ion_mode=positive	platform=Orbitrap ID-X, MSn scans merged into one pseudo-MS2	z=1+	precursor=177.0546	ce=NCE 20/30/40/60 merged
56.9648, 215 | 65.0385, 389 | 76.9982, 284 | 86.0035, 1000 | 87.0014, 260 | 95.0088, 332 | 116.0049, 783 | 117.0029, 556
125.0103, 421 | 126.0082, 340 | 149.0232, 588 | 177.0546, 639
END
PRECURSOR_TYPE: [M+H-H2O]+
Exact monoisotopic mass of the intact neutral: 194.0579
Write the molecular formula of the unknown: C10H10O4
Suggested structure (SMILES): O=C(O)c1cccc2c1OCCCO2
